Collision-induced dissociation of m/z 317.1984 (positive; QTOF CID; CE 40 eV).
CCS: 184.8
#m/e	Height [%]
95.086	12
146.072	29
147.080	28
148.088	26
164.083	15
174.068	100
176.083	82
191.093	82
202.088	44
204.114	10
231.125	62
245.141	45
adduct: [M+H]+
candidate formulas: C12H27F3N4S (+0.9 ppm), C17H24N4O2 (+3.8 ppm), C14H25F5N2 (-8.4 ppm), C10H21FN10O (+8.7 ppm); 19 CHNOPSFCl formulas within 10 ppm
formula: C17H24N4O2
groups: amide, methoxy, pyridine, pyrazole
smiles: CC1(C)C(NC(=O)c2cnc3c(c2)c(C)nn3C)C(C)C1OC
